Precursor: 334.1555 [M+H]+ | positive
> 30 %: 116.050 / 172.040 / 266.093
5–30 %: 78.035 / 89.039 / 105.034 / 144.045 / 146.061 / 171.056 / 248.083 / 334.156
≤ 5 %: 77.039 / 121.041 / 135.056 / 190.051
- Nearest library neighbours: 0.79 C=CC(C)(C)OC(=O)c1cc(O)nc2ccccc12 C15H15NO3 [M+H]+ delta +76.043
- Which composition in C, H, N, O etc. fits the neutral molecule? C20H19N3O2
- Formula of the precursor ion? C20H20N3O2+
- Identify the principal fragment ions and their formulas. 266.093 C15H12N3O2+, 172.040 C10H6NO2+, 116.050 C8H6N+
- Connectivity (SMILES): C1CCC(N(C(=O)c2coc(-c3ccccc3)n2)c2ccccn2)C1
- Instrument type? Bruker timsTOF Pro 2
- Collision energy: stepped 20/40/60 eV
- CCS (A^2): 180.5
